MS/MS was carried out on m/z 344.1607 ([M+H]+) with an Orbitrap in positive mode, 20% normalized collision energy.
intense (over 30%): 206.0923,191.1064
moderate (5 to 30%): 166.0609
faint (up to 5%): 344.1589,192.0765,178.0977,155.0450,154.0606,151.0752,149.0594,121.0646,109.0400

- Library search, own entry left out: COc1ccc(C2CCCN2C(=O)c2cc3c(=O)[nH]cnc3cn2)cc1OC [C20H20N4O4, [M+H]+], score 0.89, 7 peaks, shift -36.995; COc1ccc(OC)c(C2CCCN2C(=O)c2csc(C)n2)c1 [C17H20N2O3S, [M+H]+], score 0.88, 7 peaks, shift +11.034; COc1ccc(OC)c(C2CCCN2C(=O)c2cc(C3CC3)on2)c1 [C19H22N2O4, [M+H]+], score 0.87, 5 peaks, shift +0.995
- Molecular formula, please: C18H21N3O4
- Parent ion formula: C18H22N3O4+
- Candidate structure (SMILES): COc1ccc(OC)c(C2CCCN2C(=O)c2ccnc(OC)n2)c1
